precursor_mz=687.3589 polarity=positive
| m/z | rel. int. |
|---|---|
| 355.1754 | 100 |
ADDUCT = [2M+Na]+
NEUTRAL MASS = 332.1848
FORMULA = C17H24N4O3
INSTRUMENT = Bruker timsTOF Pro 2
COLLISION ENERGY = 20/40/60 eV combined
CCS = 256.2
